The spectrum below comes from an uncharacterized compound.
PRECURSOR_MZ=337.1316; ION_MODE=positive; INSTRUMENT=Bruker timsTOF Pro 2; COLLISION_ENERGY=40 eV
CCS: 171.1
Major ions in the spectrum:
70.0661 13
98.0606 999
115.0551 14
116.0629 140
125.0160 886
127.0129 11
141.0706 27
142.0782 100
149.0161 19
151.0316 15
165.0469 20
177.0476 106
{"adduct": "[M+H]+", "formula": "C17H21ClN2O3", "groups": "amide; lactam; benzene ring; aryl chloride", "smiles": "CN1C(=O)CCC1C(=O)NC1(Cc2ccc(Cl)cc2)CCOC1"}
